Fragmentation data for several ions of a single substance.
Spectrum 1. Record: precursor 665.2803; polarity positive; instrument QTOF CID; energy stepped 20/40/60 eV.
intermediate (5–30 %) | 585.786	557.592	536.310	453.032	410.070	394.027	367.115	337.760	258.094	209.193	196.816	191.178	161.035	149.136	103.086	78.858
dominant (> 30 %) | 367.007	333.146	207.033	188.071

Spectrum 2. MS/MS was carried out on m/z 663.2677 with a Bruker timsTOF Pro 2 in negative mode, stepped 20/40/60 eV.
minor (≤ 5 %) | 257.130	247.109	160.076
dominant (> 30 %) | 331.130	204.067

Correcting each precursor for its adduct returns 332.1365 from 665.2803 as [2M+H]+, 332.1375 from 663.2677 as [2M-H]-.
1. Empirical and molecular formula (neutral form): C17H20N2O5
2. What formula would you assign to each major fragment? from the [2M+H]+ precursor, 333.146 C17H21N2O5+, 188.071 C11H10NO2+, 161.035 C8H5N2O2+
3. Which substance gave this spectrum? 2-{4-[3-(2-oxopyrrolidin-1-yl)benzoyl]morpholin-2-yl}acetic acid
4. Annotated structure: O=C(O)CC1CN(C(=O)c2cccc(N3CCCC3=O)c2)CCO1
